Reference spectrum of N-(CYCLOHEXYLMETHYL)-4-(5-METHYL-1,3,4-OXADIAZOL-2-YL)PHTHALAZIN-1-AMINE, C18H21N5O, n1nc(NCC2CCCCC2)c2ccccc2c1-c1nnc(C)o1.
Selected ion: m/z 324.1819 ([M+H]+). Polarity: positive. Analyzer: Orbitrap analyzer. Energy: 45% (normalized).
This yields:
55.054:82
67.054:6
69.070:10
83.024:4
95.085:22
97.101:27
131.060:4
144.055:100
146.071:30
158.071:40
162.066:16
172.050:7
187.061:18
228.088:33
240.149:9
268.144:8
324.182:30
